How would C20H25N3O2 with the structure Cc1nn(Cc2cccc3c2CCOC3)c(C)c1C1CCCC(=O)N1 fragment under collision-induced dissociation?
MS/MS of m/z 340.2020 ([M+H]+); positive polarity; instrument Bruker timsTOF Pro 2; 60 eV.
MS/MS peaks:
[91.055,54], [115.055,96], [117.071,100], [119.084,3], [147.081,2]
Ion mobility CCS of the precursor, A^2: 188.1
